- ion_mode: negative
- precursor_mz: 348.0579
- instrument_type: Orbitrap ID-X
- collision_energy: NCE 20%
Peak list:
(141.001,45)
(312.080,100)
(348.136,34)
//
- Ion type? [M+Cl]-
- Monoisotopic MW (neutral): 313.0885
- Molecular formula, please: C16H15N3O2S
- Calculate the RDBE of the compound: 11
- Proposed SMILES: Cc1noc(C)c1C(=O)NCc1ccnc(-c2cccs2)c1
